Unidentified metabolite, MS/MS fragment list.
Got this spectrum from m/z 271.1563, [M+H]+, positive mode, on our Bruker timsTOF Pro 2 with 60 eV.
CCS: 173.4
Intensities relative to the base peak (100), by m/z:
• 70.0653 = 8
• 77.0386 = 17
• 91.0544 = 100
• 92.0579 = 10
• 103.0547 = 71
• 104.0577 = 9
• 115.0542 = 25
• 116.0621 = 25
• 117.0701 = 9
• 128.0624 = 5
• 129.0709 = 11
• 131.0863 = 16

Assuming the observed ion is [M+H]+, M is 271.1563 - 1.0073 = 270.1490 Da.
Of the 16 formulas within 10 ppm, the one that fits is C15H18N4O (+3.6 ppm, RDBE 9).
Identify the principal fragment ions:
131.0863 C10H11+, loss of C5H8N4O
129.0709 C10H9+, loss of C5H10N4O
117.0701 C9H9+, loss of C6H10N4O
116.0621 C9H8+, loss of C6H11N4O
115.0542 C9H7+, loss of C6H12N4O
103.0547 C8H7+, loss of C7H12N4O
91.0544 C7H7+, loss of C8H12N4O; benzyl/tropylium
77.0386 C6H5+, loss of C9H14N4O; phenyl
70.0653 C4H8N+, loss of C11H11N3O
These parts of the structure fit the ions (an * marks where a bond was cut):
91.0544 *C(*)c1ccccc1
77.0386 *c1ccccc1
Correct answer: O=C(Cn1cncn1)N1CCC(c2ccccc2)CC1 with formula C15H18N4O
